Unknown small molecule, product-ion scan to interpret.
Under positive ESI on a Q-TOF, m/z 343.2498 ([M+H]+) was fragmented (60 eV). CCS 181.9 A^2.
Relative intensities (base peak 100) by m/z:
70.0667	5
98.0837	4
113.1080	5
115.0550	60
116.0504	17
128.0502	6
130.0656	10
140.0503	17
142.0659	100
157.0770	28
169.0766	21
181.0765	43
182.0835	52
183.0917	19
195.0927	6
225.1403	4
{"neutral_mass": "342.2420", "formula": "C20H30N4O", "name": "(2-{[3-methyl-2-(4-methylpiperazin-1-yl)butyl]amino}quinolin-3-yl)methanol", "smiles": "CC(C)C(CNc1nc2ccccc2cc1CO)N1CCN(C)CC1"}
